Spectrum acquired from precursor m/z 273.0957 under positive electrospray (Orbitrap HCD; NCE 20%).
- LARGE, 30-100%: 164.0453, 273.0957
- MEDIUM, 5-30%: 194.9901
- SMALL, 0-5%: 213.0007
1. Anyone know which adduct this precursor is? [M+H]+
2. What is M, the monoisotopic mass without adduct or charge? 272.0885
3. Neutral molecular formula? C11H11F3N4O
4. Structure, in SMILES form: CCN(CC(F)(F)F)C(=O)c1cn2cccnc2n1
